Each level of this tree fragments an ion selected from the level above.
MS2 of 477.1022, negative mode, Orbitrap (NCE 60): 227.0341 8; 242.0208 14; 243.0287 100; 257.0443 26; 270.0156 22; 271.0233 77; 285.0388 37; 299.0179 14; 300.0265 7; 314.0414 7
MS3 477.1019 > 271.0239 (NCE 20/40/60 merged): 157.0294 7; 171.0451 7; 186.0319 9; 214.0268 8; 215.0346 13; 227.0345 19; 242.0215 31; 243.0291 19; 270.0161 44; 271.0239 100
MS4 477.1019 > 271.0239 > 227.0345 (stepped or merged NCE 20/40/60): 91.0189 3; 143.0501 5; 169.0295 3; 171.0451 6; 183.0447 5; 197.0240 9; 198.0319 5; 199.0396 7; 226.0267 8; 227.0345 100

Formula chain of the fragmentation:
C22H21O12- -(C8H14O6)-> C14H7O6- -(CO2)-> C13H7O4-
Adduct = [M-H]-
Formula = C22H22O12
Class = Phenylpropanoids and polyketides > Flavonoids > Flavonoid glycosides
Np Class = Shikimates and Phenylpropanoids / Flavonoids / Flavonols
Smiles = COc1cc(-c2oc3cc(O)cc(O)c3c(=O)c2OC2OC(CO)C(O)C(O)C2O)ccc1O
Name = Isorhamnetin 3-galactoside
Reported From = Ginkgo biloba, Brassica rapa, Anthyllis onobrychoides and others
